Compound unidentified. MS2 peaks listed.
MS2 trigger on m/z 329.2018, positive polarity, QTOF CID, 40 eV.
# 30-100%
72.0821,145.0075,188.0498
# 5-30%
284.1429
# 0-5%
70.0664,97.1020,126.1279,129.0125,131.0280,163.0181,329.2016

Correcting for [M+H]+, the parent compound comes out at 329.2018 - 1.0073 = 328.1945 Da.
Searched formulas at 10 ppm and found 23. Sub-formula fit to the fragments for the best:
C15H28N4O2S +3.7 ppm, 98%
C13H30FN2O4P +5.5 ppm, 98%
C12H26F2N4O4 +7.0 ppm, 97%
Product-ion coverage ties C15H28N4O2S with C13H30FN2O4P; formula assigned as C15H28N4O2S (+3.7 ppm, RDBE 4).
Fragment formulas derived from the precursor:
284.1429 C13H22N3O2S+, loss of dimethylamine or ethylamine (C2H7N)
145.0075 C4H5N2O2S+, loss of C11H24N2
129.0125 C4H5N2OS+, loss of C11H24N2O
97.1020 C7H13+, loss of C8H16N4O2S
72.0821 C4H10N+, loss of C11H19N3O2S
Fragment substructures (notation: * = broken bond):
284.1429 *CCN(CC1CCCCC1)S(=O)(=O)c1cn(C)cn1
145.0075 *S(=O)(=O)c1cn(C)cn1
97.1020 *CC1CCCCC1
72.0821 *CCN(C)C
Best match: CN(C)CCN(CC1CCCCC1)S(=O)(=O)c1cn(C)cn1 [C15H28N4O2S]
